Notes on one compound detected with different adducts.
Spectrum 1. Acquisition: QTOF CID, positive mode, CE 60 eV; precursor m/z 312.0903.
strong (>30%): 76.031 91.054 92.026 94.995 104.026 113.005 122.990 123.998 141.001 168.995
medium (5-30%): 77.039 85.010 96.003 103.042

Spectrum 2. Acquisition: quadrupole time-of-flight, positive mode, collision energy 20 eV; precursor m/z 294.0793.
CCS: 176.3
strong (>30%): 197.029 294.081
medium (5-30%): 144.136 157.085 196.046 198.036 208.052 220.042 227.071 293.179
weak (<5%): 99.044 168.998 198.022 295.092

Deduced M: 311.0830 from 312.0903 as [M+H]+; 311.0826 from 294.0793 as [M+H-H2O]+.
Molecular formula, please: C14H17NO5S
For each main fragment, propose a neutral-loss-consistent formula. from the [M+H]+ precursor, 141.001 C6H5O2S+, 123.998 C6H4OS+, 122.990 C6H3OS+, 104.026 C7H4O+, 76.031 C6H4+
Deduced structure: CCS(=O)(=O)c1cccc(C(=O)NC2CC(C(=O)O)C2)c1
